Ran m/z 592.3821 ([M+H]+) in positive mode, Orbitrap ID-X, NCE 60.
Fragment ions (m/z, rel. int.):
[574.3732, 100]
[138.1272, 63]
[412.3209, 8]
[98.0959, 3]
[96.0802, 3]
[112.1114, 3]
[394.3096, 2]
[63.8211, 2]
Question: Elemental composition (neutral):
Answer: C33H53NO8
Question: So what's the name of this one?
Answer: Imperialine 3-beta-D-glucoside
Question: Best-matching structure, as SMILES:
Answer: CC1CCC2N(C1)CC1C3CC4C(CC(=O)C5CC(OC6OC(CO)C(O)C(O)C6O)CCC54C)C3CCC1C2(C)O
